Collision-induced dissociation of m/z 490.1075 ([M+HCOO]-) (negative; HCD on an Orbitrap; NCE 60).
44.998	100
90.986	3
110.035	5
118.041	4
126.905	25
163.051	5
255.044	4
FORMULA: C21H20FN3O5S
PRECURSOR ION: C22H21FN3O7S-
CLASS: Pyridines and derivatives / Pyridinecarboxylic acids and derivatives
NAME: Basmisanil
SMILES: Cc1onc(-c2ccc(F)cc2)c1COc1ccc(C(=O)N2CCS(=O)(=O)CC2)cn1
